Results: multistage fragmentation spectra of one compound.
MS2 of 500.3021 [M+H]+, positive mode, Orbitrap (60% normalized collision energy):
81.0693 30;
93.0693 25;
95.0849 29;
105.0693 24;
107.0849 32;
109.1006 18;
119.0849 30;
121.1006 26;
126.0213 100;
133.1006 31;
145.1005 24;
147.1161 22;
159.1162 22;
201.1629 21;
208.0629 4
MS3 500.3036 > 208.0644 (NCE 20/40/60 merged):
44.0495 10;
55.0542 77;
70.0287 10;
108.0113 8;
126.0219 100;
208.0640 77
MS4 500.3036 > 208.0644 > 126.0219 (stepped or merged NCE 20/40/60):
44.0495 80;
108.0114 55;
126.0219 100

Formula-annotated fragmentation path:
C26H46NO6S+ -(C19H32O2)-> C7H14NO4S+ -(C5H6O)-> C2H8NO3S+
Q: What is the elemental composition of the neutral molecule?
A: C26H45NO6S
Q: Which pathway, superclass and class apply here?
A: Terpenoids; Steroids
Q: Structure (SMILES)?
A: CC(CCC(=O)NCCS(=O)(=O)O)C1CCC2C3C(O)CC4CC(O)CCC4(C)C3CCC12C
Q: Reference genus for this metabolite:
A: Homo
